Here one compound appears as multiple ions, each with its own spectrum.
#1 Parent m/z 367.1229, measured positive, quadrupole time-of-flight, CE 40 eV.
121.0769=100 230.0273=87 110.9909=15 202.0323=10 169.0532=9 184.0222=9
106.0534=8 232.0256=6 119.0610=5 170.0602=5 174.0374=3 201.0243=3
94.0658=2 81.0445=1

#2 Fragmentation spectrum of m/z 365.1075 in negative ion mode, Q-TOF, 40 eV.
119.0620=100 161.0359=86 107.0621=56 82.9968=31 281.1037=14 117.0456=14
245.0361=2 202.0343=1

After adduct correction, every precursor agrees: 366.1156 from 367.1229 as [M+H]+, 366.1148 from 365.1075 as [M-H]-.
MolecularFormula: C19H18N4O2S. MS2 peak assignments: from the [M-H]- precursor, 281.1037 C15H13N4O2-; 161.0359 C8H5N2O2-; 119.0620 C7H7N2-; 107.0621 C6H7N2-; 82.9968 C4H3S-. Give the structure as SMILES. O=C(Nc1cccc(C(=O)N2CCCC2c2ncc[nH]2)c1)c1cccs1. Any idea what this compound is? N-{3-[2-(1H-imidazol-2-yl)pyrrolidine-1-carbonyl]phenyl}thiophene-2-carboxamide.
